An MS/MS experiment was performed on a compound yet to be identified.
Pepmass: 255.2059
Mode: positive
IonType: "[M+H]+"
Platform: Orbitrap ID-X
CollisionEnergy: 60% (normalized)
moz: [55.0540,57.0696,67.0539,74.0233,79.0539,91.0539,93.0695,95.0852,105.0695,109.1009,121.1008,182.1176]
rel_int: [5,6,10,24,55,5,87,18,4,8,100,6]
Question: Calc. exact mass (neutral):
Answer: 254.1994
Question: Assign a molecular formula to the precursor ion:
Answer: C14H27N2O2+
Question: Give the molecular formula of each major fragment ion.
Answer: 121.1008 C9H13+; 95.0852 C7H11+; 93.0695 C7H9+; 79.0539 C6H7+; 74.0233 C2H4NO2+
Question: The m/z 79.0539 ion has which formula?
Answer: C6H7+
Question: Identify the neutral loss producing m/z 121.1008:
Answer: C5H14N2O2
Question: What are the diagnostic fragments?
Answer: 57.0696 = butyl cation
Question: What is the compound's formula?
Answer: C14H26N2O2
Question: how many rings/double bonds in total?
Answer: 3
Question: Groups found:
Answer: primary amine, carbamate
Question: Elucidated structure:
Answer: CC(C)(C)OC(=O)NCC12CCC(N)(CC1)CC2
